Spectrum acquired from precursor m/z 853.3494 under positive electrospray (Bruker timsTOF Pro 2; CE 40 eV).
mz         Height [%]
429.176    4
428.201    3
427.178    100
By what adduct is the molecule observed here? [2M+H]+. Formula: C24H27ClN2O3. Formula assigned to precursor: C48H55Cl2N4O6+. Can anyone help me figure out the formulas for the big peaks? 427.178 C24H28ClN2O3+.
